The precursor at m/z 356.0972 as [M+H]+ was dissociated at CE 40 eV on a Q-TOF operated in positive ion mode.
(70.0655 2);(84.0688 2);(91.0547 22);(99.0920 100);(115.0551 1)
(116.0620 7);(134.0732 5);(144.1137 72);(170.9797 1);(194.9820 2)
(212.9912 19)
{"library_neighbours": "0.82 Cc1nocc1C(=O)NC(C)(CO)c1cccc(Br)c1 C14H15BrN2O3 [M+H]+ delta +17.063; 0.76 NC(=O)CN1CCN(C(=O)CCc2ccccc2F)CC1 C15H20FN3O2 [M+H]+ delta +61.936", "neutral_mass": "355.0895", "formula": "C15H22BrN3O2", "groups": "amide, alcohol, tertiary amine, benzene ring, piperazine, aryl bromide", "smiles": "CC(CO)(c1ccc(Br)cc1)N1CCN(CC(N)=O)CC1"}
